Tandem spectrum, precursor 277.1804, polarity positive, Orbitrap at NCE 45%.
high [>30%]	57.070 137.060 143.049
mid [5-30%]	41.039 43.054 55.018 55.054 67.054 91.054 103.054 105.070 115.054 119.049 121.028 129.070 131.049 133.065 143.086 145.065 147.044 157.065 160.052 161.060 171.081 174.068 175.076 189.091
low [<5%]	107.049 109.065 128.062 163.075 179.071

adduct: [M+H]+
formula: C17H24O3
class: Cinnamic acids and derivatives / Hydroxycinnamic acids and derivatives
smiles: CCCCCCCC(=O)C=Cc1ccc(O)c(OC)c1
